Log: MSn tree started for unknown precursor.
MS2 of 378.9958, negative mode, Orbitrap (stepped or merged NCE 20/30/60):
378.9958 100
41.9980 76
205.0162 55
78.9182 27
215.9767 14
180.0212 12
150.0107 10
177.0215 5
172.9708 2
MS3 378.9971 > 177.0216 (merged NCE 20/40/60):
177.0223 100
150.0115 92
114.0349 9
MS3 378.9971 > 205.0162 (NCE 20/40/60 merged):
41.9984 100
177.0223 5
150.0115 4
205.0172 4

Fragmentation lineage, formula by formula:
C15H13BrClN4O- -(C5H7BrN2)-> C10H6ClN2O-
Fragmented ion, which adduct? [M-H]-. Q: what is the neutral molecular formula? C15H14BrClN4O. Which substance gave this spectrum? 4-bromo-N-[(5-chloro-1H-indol-2-yl)methyl]-1,5-dimethyl-1H-pyrazole-3-carboxamide. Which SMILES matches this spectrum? c1c(CNC(=O)c2nn(C)c(C)c2Br)[nH]c2ccc(Cl)cc12.
